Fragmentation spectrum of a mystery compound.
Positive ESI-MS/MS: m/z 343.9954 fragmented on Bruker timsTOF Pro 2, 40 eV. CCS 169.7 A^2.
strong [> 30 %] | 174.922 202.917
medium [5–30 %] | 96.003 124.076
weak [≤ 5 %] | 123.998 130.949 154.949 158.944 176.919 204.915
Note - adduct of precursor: [M+H]+. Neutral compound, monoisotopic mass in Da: 342.9878. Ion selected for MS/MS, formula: C13H15BrNO3S+. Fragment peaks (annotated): 202.917 C6H4BrOS+, 174.922 C5H4BrS+, 124.076 C7H10NO+, 96.003 C5H4S+. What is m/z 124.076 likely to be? C7H10NO+. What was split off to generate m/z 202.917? C7H11NO2. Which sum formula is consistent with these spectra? C13H14BrNO3S. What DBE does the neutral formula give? 7. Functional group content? amide, benzene ring, aryl bromide, alkyne. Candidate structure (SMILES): C#CCN(C)C(=O)CCS(=O)(=O)c1cccc(Br)c1.
